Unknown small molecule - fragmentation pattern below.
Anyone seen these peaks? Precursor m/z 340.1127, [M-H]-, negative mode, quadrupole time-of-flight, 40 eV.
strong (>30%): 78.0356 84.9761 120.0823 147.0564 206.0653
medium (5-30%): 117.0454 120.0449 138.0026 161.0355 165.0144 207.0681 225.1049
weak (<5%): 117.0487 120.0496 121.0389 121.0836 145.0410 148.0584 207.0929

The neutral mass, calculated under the [M-H]- assumption, is 340.1127 + 1.0073 = 341.1200 Da.
61 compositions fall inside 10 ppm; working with C18H19N3O2S (+0.5 ppm; RDBE 11).
Subformula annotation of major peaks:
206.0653 C11H12NOS-, loss of C7H6N2O
165.0144 C7H5N2OS-, loss of C11H13NO
161.0355 C8H5N2O2-, loss of C10H13NS
147.0564 C8H7N2O-, loss of C10H11NOS
120.0823 C8H10N-, loss of C10H8N2O2S
84.9761 C3HOS-, loss of C15H17N3O
78.0356 C5H4N-, loss of C13H14N2O2S
Structural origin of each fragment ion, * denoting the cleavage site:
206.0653 *SCC(*)C(=O)Nc1cccc(C)c1C
165.0144 *SCN(*)C(=O)c1ccncc1
120.0823 *Nc1cccc(C)c1C
78.0356 *c1ccncc1
Result: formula C18H19N3O2S, SMILES Cc1cccc(NC(=O)C2CSCN2C(=O)c2ccncc2)c1C
